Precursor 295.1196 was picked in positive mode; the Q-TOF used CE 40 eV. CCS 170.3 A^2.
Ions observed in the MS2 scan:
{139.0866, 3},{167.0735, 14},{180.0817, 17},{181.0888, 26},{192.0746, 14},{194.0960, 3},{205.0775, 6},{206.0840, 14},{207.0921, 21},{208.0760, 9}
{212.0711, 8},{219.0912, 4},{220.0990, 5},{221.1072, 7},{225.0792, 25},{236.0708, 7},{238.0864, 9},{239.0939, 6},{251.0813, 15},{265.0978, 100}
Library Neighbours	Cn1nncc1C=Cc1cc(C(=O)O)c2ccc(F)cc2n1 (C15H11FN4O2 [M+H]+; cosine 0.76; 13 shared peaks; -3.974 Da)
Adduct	[M+H]+
Formula	C16H14N4O2
Groups	carboxylic acid, benzene ring, pyridine
Smiles	Cc1c(C=Cc2cnnn2C)nc2ccccc2c1C(=O)O
